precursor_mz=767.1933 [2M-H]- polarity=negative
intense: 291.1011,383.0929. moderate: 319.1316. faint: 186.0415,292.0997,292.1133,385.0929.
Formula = C17H16N6O3S
Fragments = 319.1316 C17H15N6O-
Smiles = O=C(Nc1nnc(-c2ccccn2)[nH]1)c1cccc(N2CCCS2(=O)=O)c1
Instrument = Bruker timsTOF Pro 2
Collision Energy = 60 eV
Ccs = 266.3
